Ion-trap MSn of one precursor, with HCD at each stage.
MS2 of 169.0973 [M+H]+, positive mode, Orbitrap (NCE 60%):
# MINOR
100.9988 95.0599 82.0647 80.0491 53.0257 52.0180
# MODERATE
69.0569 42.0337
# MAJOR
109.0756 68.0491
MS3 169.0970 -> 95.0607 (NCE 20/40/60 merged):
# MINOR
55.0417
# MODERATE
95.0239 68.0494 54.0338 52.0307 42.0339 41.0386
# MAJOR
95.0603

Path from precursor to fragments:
C8H13N2O2+ -(C3H6O2)-> C5H7N2+
Q: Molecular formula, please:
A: C8H12N2O2
Q: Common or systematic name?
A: 3-(3,5-dimethyl-1H-pyrazol-4-yl)propanoic acid
Q: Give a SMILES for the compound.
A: Cc1n[nH]c(C)c1CCC(=O)O
